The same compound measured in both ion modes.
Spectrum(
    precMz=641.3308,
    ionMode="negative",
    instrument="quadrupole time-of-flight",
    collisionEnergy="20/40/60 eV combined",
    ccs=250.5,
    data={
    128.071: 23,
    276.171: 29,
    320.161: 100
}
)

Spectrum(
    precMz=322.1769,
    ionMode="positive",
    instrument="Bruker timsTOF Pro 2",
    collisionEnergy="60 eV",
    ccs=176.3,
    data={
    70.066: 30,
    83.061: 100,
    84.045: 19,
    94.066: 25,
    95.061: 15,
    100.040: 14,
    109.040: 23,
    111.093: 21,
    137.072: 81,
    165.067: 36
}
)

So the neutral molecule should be 321.1690 from 641.3308 as [2M-H]-; 321.1696 from 322.1769 as [M+H]+.
Anyone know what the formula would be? C16H23N3O4
Note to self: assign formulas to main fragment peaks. from the [2M-H]- precursor, 320.161 C16H22N3O4-; 276.171 C15H22N3O2-; 128.071 C6H10NO2-
Structure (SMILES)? O=C(O)CC1CCCN1C(=O)CCc1nc(C2CCCC2)no1
